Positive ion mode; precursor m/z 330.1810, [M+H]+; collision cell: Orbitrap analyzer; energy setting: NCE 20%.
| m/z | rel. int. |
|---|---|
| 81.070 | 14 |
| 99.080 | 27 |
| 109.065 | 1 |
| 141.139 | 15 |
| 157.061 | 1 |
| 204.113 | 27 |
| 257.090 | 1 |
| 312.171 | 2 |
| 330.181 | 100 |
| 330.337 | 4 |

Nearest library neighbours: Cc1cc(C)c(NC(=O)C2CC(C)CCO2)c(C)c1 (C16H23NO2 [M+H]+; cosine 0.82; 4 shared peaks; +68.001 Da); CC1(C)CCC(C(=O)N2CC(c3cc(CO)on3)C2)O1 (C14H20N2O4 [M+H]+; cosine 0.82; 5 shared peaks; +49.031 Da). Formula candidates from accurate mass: C18H23N3O3 (-0.7 ppm), C10H25ClFN7O2 (-1.5 ppm), C13H23F4N3O2 (+3.3 ppm), C18H26ClF2N (+4.7 ppm); 17 CHNOPSFCl formulas within 5 ppm. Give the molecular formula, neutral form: C18H23N3O3. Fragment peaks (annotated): 204.113 C11H14N3O+, 141.139 C8H17N2+, 99.080 C6H11O+, 81.070 C6H9+. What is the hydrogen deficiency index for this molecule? 9. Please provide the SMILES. CC1(C)CCC(C(=O)N2CCN(c3nc4ccccc4o3)CC2)O1. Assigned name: 2-[4-(5,5-dimethyloxolane-2-carbonyl)piperazin-1-yl]-1,3-benzoxazole.
